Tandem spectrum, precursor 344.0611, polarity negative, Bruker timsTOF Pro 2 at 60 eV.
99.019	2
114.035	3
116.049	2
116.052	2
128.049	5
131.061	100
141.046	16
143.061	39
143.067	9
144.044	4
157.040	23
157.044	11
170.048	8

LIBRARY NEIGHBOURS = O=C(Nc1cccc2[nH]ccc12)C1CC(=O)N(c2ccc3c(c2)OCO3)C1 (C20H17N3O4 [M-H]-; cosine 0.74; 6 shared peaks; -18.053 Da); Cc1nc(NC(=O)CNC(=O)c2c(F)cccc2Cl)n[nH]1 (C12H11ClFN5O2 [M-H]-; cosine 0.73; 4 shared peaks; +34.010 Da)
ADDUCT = [M-H]-
NEUTRAL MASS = 345.0680
FORMULA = C17H13ClFN3O2
SMILES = O=C(CNC(=O)c1c(F)cccc1Cl)Nc1cccc2[nH]ccc12
NAME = 2-[(2-chloro-6-fluorophenyl)formamido]-N-(1H-indol-4-yl)acetamide
